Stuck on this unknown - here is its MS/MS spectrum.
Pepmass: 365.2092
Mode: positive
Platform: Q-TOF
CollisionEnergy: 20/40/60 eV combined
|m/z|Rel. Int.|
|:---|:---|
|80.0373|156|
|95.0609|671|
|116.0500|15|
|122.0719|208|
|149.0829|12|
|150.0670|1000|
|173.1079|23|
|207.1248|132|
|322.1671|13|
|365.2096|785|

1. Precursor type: [M+H]+
2. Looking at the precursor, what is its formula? C20H25N6O+
3. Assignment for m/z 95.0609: C5H7N2+
4. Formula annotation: C20H24N6O
5. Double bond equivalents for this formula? 12
6. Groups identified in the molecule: amide; tertiary amine; aniline nitrogen; nitrile; benzene ring
7. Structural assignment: CN(C)c1cnc(C(=O)N2CCCN(Cc3ccc(C#N)cc3)CC2)cn1
